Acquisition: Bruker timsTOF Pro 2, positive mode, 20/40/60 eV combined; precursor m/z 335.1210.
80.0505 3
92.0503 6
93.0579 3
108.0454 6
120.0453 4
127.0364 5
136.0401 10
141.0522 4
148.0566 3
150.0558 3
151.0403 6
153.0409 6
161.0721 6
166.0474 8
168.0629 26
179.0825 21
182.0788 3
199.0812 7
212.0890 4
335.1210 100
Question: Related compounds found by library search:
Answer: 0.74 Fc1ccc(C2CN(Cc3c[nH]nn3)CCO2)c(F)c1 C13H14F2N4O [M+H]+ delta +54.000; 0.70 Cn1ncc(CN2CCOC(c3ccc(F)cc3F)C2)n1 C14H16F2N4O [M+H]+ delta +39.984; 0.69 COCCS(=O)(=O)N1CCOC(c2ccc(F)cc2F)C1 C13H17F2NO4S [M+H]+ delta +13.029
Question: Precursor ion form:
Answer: [M+H]+
Question: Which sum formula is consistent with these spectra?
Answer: C17H16F2N2O3
Question: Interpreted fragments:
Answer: 212.0890 C11H12F2NO+; 199.0812 C10H11F2NO+; 168.0629 C9H8F2N+; 166.0474 C9H6F2N+; 127.0364 C7H5F2+
Question: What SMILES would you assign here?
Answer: Fc1cc(C2CN(Cc3ncccc3C(=O)O)CCO2)ccc1F
